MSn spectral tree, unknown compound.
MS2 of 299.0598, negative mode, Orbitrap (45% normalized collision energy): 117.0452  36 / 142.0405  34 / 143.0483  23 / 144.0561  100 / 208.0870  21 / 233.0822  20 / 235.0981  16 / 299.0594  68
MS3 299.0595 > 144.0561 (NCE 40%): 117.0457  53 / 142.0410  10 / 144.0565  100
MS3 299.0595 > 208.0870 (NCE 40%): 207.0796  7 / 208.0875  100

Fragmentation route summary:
C14H11N4O2S- -(C6H5NO2S)-> C8H6N3-
Adduct: [M-H]-
Determine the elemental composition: C14H12N4O2S
Output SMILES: Nc1ccc(S(=O)(=O)Nc2cnc3ccccc3n2)cc1
What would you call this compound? sulfaquinoxaline
